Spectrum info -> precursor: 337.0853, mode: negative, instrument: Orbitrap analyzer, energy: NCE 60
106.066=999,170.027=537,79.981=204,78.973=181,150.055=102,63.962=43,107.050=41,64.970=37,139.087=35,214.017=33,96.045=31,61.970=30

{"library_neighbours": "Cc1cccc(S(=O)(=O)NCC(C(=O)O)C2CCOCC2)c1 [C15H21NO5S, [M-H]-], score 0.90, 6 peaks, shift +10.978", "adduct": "[M-H]-", "neutral_mass": "338.0936", "formula": "C15H18N2O5S", "fragments": "170.027 C7H8NO2S-; 106.066 C7H8N-; 79.981 H2NO2S-; 78.973 HNO2S-; 63.962 O2S-", "rdbe": "8", "groups": "carboxylic acid, sulfonamide, benzene ring", "smiles": "Cc1cc(C(=O)O)ccc1S(=O)(=O)NC(C)c1c(C)noc1C"}
